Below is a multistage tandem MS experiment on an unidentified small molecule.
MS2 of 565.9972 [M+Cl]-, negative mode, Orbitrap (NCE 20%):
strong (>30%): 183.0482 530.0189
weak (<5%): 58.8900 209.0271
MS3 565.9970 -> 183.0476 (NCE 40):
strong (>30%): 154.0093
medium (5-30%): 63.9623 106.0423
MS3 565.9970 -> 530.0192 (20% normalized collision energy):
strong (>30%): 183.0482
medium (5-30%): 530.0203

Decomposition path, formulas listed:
C23H18Cl3F3NO4S- -(ClH)-> C23H17Cl2F3NO4S-
formula	C23H18Cl2F3NO4S
smiles	CCS(=O)(=O)c1ccc(CC(=O)Nc2cc(Cl)c(-c3ccccc3OC(F)(F)F)c(Cl)c2)cc1
